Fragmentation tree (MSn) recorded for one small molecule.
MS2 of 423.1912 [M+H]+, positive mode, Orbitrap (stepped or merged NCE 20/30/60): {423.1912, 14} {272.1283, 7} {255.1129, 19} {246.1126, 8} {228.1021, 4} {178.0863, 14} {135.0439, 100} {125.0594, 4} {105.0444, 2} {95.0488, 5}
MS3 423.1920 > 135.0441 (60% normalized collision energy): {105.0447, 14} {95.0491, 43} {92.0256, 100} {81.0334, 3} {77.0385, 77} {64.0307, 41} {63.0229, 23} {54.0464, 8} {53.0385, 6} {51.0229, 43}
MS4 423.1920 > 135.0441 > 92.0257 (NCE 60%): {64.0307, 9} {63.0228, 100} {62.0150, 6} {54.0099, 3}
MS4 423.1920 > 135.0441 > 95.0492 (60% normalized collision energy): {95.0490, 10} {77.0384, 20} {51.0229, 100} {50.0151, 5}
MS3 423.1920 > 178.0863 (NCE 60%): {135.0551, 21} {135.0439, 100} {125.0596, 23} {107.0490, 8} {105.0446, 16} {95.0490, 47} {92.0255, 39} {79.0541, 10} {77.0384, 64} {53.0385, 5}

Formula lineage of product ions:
C24H27N2O5+ -(C16H20N2O3)-> C8H7O2+ -(C2H3O)-> C6H4O+
C24H27N2O5+ -(C16H20N2O3)-> C8H7O2+ -(C2O)-> C6H7O+
C24H27N2O5+ -(C14H15NO3)-> C10H12NO2+
Question: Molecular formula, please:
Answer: C24H26N2O5
Question: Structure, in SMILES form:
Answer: COc1ccc(C(=O)N2CCn3cccc3C2c2cc(OC)c(OC)c(OC)c2)cc1
